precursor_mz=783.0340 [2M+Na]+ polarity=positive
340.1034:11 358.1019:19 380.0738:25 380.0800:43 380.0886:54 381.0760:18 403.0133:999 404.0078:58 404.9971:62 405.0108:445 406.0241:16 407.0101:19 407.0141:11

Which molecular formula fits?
C16H13ClN2O5S
RDB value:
11
MS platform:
Bruker timsTOF Pro 2
CE:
40 eV
CCS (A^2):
257.4
